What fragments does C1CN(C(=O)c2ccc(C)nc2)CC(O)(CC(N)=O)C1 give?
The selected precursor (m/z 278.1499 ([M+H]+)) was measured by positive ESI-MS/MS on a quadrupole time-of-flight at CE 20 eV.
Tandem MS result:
LESS ABUNDANT, 5-30%: [96.0814,141.1029,215.1184,219.1131]
ABUNDANT, 30-100%: [120.0449,243.1134,260.1397,278.1503]
Ion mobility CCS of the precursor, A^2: 161.1
